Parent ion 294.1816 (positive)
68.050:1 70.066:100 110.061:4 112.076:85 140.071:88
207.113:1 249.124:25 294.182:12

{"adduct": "[M+H]+", "candidate_formulas": "C8H23N9OS (-1.0 ppm), C15H23N3O3 (+1.3 ppm), C8H20FN9O2 (+6.6 ppm), C15H23F4N (-8.0 ppm), C13H22F3N3O (+9.6 ppm); 13 CHNOPSFCl formulas within 10 ppm", "formula": "C15H23N3O3", "fragments": "140.071 C7H10NO2+; 112.076 C6H10NO+; 70.066 C4H8N+", "diagnostic_ions": "70.066 = pyrrolinium (proline/pyrrolidine immonium)", "name": "(2S)-1-acetyl-N-[2-(dimethylamino)-2-(furan-2-yl)ethyl]pyrrolidine-2-carboxamide", "smiles": "CC(=O)N1CCCC1C(=O)NCC(c1ccco1)N(C)C", "instrument": "Bruker timsTOF Pro 2", "collision_energy": "stepped 20/40/60 eV", "ccs": "163.2"}
